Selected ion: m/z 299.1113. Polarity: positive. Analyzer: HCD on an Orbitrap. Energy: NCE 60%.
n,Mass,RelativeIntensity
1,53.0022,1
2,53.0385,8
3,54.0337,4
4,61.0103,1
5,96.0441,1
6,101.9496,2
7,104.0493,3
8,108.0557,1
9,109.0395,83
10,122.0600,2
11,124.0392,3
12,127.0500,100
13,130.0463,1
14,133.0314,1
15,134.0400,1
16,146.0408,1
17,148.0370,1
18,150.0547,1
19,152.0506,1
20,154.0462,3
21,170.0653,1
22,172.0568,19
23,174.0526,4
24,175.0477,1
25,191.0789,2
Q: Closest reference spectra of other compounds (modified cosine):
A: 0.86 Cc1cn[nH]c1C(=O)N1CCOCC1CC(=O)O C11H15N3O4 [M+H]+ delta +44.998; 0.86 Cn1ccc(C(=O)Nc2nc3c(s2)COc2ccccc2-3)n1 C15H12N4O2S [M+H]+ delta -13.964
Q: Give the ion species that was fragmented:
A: [M+H]+
Q: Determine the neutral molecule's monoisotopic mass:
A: 298.1041
Q: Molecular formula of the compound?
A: C13H13F3N4O
Q: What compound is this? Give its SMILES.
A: C(F)(F)(F)c1ccc(C(C)NC(=O)c2cc(C)[nH]n2)cn1
